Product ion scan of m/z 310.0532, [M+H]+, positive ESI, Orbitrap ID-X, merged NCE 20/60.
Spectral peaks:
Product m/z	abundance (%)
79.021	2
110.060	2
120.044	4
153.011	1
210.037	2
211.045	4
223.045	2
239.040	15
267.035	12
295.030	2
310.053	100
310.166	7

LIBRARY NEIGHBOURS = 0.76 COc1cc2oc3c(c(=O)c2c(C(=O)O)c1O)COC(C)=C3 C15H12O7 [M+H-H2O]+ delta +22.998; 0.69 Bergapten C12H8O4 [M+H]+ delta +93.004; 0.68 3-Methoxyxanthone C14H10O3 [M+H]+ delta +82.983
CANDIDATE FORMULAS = C17H11NO3S (-0.1 ppm), C10H17ClN3O2PS (-2.7 ppm), C10H8FN7O2S (+4.9 ppm); 33 CHNOPSFCl formulas within 5 ppm
FORMULA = C17H11NO3S
FRAGMENTS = 267.035 C15H9NO2S+
RDBE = 13
SMILES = COc1ccc2oc(=O)c(-c3nc4ccccc4s3)cc2c1
NAME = 3-(2-Benzothiazolyl)-6-methoxycoumarin
